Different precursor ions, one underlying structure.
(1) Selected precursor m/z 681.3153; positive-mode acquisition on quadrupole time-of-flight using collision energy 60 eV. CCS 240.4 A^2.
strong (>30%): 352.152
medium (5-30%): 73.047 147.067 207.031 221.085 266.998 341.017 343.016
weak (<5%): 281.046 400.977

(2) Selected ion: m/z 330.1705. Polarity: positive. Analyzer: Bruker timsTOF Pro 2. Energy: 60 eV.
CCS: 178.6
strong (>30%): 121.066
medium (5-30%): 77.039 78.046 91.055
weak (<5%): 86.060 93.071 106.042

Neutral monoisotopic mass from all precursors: 329.1630 from 681.3153 as [2M+Na]+; 329.1632 from 330.1705 as [M+H]+.
Based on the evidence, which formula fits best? C19H23NO4
Major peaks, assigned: from the [2M+Na]+ precursor, 352.152 C19H23NNaO4+; 221.085 C15H11NO+
Structure, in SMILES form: COc1ccc(CCC(=O)N2CCOCC2c2ccc(C)o2)cc1
